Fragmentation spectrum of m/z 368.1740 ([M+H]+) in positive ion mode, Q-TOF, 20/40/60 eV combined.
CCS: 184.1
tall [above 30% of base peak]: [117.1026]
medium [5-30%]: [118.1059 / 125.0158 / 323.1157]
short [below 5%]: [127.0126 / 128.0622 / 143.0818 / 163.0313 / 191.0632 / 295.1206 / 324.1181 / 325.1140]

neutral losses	C2H7N (dimethylamine or ethylamine) to 323.1157
formula	C18H26ClN3O3
smiles	c1ccc(Cl)cc1C1(CNC(=O)NC(C)C(=O)NCC)CCOCC1
